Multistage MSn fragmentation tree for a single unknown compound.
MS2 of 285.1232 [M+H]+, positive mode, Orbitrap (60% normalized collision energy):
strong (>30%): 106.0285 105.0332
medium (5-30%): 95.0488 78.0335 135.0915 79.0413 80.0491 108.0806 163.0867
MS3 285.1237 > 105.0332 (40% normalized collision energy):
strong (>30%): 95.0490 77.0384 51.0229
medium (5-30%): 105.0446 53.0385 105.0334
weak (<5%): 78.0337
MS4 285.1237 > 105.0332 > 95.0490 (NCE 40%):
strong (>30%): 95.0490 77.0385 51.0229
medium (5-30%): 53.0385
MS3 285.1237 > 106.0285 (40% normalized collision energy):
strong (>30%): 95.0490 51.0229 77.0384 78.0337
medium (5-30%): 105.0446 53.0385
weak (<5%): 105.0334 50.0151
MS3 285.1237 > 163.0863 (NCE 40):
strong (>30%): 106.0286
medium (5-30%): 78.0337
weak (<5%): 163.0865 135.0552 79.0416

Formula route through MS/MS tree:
C16H17N2O3+ -(C9H12N2O2)-> C7H5O+
C16H17N2O3+ -(C10H13NO2)-> C6H4NO+
C16H17N2O3+ -(C7H6O2)-> C9H11N2O+
Formula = C16H16N2O3
Smiles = O=C(NCCCOC(=O)c1ccccc1)c1ccncc1
